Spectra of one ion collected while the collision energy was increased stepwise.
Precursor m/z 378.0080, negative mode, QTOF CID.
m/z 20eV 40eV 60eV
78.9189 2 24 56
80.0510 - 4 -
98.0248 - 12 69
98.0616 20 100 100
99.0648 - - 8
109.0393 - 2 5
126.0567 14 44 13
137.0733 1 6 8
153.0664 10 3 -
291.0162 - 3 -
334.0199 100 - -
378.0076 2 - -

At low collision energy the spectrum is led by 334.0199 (C14H13BrN3O2-); at high energy, 98.0616 (C5H8NO-) takes over.
Ionization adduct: [M-H]-. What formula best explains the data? C15H14BrN3O4. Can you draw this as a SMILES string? O=C(O)C1(C(=O)NCc2nc(-c3cccc(Br)c3)no2)CCC1. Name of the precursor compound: 1-({[3-(3-bromophenyl)-1,2,4-oxadiazol-5-yl]methyl}carbamoyl)cyclobutane-1-carboxylic acid.
